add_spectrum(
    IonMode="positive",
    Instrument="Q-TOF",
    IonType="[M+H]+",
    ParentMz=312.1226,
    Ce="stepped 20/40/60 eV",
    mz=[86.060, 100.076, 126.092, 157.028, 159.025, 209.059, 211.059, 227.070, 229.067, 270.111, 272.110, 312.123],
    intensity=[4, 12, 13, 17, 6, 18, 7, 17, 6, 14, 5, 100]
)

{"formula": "C13H18ClN5O2", "smiles": "CC(=O)N1CCOC2CCN(c3ncnc(N)c3Cl)CC21"}
